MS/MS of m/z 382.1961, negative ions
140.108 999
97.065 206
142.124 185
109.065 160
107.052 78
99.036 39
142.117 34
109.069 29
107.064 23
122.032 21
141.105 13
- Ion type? [M+HCOO]-
- Top-ranked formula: C15H26F3N3O2
- Assign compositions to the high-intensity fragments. 142.124 C8H16NO-, 140.108 C8H14NO-, 109.065 C7H9O-, 97.065 C6H9O-
- Detected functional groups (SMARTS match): alcohol, tertiary amine, urea, pyrrolidine, trifluoromethyl
- Structure, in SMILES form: CN(CC1CCCCC1O)C(=O)NC1CCN(CC(F)(F)F)C1
- Known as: 1-[(2-hydroxycyclohexyl)methyl]-1-methyl-3-[1-(2,2,2-trifluoroethyl)pyrrolidin-3-yl]urea
- Instrument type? Bruker timsTOF Pro 2
- Collision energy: 60 eV
- CCS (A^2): 188.6
